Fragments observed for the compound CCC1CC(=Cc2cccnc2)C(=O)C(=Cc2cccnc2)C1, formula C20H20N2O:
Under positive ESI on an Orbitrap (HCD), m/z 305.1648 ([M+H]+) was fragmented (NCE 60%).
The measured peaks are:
**large** 93.0574 184.0762 198.0918
**medium** 80.0495 92.0495 118.0653 130.0653 156.0810 170.0969 183.0685 247.1236 275.1188
